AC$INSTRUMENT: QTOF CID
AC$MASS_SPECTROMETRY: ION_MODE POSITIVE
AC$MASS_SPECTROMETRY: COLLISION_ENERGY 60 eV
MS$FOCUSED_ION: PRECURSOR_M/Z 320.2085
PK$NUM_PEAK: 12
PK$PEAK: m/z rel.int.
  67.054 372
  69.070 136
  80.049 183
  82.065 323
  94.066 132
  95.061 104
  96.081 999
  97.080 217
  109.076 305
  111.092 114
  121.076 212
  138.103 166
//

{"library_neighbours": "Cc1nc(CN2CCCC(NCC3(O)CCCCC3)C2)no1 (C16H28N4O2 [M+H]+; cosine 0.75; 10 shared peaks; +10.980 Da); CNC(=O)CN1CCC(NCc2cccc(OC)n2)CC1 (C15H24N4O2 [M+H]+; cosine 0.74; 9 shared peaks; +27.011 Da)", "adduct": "[M+H]+", "candidate_formulas": "C16H25N5O2 (+1.2 ppm), C16H33NOS2 (+2.7 ppm), C11H25F4N5O (+5.3 ppm); 11 CHNOPSFCl formulas within 10 ppm", "formula": "C16H25N5O2", "precursor_ion": "C16H26N5O2+", "fragments": "138.103 C7H12N3+, 121.076 C7H9N2+, 109.076 C6H9N2+, 96.081 C6H10N+, 82.065 C5H8N+, 80.049 C5H6N+, 69.070 C5H9+, 67.054 C5H7+", "rdbe": "7", "smiles": "CC(C)c1nc(CNC2(c3noc(C(C)C)n3)CCCC2)no1"}
